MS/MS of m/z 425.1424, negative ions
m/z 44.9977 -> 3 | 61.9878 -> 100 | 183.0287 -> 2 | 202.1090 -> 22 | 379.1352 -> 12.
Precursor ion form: [M+HCOO]-. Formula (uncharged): C15H20N6O6. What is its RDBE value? 9. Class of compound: Nucleosides, nucleotides, and analogues > Purine nucleosides. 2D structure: c12ncn(C3OC(CO[N+](=O)[O-])C(O)C3O)c1ncnc2NC1CCCC1. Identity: Trabodenoson. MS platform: Orbitrap ID-X. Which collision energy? NCE 15.
